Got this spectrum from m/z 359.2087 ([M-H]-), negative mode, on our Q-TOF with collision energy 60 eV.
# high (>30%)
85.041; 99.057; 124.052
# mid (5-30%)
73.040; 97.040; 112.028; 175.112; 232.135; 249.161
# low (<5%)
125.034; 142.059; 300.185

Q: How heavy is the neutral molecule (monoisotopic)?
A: 360.2161
Q: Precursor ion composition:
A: C19H27N4O3-
Q: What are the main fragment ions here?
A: 232.135 C14H18NO2-; 175.112 C12H15O-; 124.052 C5H6N3O-; 112.028 C4H4N2O2-; 99.057 C4H7N2O-; 97.040 C4H5N2O-; 85.041 C3H5N2O-; 73.040 C2H5N2O-
Q: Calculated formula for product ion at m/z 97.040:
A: C4H5N2O-
Q: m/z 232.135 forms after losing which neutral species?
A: C5H9N3O
Q: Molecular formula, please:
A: C19H28N4O3
Q: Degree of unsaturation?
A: 8
Q: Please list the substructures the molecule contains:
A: amide
Q: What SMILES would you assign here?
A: Cc1noc(C(C)NC(=O)CNC(=O)CC23CC4CC(CC(C4)C2)C3)n1
